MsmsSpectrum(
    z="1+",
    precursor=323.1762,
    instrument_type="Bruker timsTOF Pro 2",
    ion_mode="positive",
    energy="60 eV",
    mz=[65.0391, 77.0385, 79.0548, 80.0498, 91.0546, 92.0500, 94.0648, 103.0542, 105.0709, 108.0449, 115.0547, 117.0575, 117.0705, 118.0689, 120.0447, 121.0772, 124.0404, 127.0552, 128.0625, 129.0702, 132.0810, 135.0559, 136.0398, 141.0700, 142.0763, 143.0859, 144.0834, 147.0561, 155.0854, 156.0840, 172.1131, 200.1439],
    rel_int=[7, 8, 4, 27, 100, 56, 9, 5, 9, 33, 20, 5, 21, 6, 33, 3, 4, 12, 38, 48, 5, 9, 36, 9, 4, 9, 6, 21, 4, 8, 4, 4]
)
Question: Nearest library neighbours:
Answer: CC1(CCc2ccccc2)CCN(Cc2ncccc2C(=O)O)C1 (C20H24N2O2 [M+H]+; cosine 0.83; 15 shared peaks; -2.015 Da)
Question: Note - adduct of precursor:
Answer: [M+H]+
Question: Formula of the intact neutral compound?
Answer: C20H22N2O2
Question: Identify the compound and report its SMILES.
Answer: O=C(O)c1cccnc1CN1CC(c2ccccc2)C2(CCC2)C1
